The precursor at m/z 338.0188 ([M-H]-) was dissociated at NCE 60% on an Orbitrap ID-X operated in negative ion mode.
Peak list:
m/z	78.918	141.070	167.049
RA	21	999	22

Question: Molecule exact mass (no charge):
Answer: 339.0259
Question: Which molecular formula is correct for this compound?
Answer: C18H14BrNO
Question: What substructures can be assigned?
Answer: amide; benzene ring; aryl bromide
Question: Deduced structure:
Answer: O=C(Cc1ccc2ccccc2c1)Nc1cccc(Br)c1
